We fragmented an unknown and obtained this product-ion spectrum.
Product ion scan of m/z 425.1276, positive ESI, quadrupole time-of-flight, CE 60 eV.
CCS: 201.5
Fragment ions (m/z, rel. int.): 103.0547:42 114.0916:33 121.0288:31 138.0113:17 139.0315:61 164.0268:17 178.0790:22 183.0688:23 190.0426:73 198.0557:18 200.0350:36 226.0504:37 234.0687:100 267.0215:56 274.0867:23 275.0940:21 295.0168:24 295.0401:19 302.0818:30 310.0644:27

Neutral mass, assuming [M+H]+: 425.1276 - 1.0073 = 424.1203 Da.
Only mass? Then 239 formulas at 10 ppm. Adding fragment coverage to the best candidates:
C13H16N10O7 0.0 ppm, 91%
C21H26ClFN2S2 -1.6 ppm, 91%
C23H21ClN2O4 +3.2 ppm, 97%
Formula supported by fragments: C23H21ClN2O4, +3.2 ppm, RDBE 14.
Peak-by-peak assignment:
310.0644 C18H13ClNO2+, loss of C5H9NO2
302.0818 C19H12NO3+, loss of C4H10ClNO
267.0215 C16H8ClO2+, loss of C7H14N2O2
234.0687 C13H13ClNO+, loss of C10H9NO3
226.0504 C13H8NO3+, loss of C10H14ClNO
200.0350 C11H6NO3+, loss of C12H16ClNO
190.0426 C11H9ClN+, loss of C12H13NO4
114.0916 C6H12NO+, loss of C17H10ClNO3
103.0547 C8H7+, loss of C15H15ClN2O4
It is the C23H21ClN2O4 compound drawn as O=C1c2oc3ccccc3c(=O)c2C(c2cccc(Cl)c2)N1CCN1CCOCC1.
